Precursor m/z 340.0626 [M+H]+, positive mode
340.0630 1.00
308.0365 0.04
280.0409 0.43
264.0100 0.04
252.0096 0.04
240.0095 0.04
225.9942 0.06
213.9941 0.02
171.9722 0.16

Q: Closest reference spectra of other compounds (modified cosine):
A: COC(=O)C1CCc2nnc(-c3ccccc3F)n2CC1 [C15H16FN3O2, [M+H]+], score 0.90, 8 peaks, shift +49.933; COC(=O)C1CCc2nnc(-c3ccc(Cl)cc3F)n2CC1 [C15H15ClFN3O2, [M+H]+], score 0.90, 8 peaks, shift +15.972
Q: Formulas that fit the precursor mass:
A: C9H19ClFNO7S (-0.5 ppm), C21H10ClN3 (-3.0 ppm), C15H15Cl2N3O2 (+3.5 ppm), C10H21Cl2FNO4P (-4.7 ppm); 98 CHNOPSFCl formulas within 10 ppm
Q: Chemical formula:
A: C15H15Cl2N3O2
Q: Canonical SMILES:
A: n1nc(-c2ccc(Cl)cc2Cl)n2c1CCC(C(=O)OC)CC2
Q: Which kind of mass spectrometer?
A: Bruker timsTOF Pro 2
Q: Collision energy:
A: stepped 20/40/60 eV
Q: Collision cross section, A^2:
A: 175.2
